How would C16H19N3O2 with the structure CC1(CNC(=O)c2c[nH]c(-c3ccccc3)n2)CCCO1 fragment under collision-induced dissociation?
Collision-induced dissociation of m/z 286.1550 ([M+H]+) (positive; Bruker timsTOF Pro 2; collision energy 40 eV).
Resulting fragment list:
116.050 11
143.061 6
171.056 100
189.066 3
Collision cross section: 170.9
